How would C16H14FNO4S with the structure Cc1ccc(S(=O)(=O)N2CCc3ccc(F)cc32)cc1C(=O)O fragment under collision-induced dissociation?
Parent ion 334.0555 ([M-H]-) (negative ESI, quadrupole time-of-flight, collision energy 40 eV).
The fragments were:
{"MZ": [136.057,134.042,154.010,63.964], "i": [100,16,8,4]}
